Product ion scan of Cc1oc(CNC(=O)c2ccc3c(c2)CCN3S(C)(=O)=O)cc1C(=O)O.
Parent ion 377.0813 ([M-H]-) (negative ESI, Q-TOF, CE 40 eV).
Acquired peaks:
Dominant [30-100%] | 78.9867 [CH3O2S-], 110.0624 [C6H8NO-], 253.0980 [C15H13N2O2-], 255.1142 [C15H15N2O2-]
Intermediate [5-30%] | 63.9627 [O2S-], 108.0461 [C6H6NO-], 225.0662 [C13H9N2O2-], 226.1116
Collision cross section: 177.0
